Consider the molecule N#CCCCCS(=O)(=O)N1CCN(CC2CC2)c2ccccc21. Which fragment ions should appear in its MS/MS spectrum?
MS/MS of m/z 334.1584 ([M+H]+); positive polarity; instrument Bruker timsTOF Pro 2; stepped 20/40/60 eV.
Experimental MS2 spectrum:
[188.1321, 100], [133.0769, 26], [147.0925, 25], [187.1240, 5], [270.1975, 5], [132.0695, 4], [159.0928, 4], [146.0850, 4], [160.1004, 3], [173.1084, 3], [92.0506, 3], [215.1427, 3], [145.0774, 3], [131.0624, 2], [228.1507, 2]
CCS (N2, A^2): 171.6
